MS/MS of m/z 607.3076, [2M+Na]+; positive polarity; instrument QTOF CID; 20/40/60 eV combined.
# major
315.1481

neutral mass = 292.1587
formula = C16H21FN2O2
fragments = 315.1481 C16H21FN2NaO2+
